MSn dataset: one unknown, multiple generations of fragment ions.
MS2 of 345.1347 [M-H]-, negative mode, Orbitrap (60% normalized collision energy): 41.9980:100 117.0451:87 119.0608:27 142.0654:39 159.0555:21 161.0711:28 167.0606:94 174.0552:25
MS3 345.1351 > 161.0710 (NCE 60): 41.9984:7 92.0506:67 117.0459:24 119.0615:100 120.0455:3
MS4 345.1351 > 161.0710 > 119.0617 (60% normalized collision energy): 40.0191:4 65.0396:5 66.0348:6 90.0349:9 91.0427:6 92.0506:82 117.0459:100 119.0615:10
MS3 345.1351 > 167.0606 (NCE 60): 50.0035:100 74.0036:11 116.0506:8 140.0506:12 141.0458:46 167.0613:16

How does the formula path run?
C20H17N4O2- -(C11H8N2O)-> C9H9N2O- -(C2H2O)-> C7H7N2-
C20H17N4O2- -(C9H10N2O2)-> C11H7N2-
formula: C20H18N4O2
smiles: CC(=O)Nc1ccc(C=NNC(=O)c2cc3ccccc3nc2C)cc1
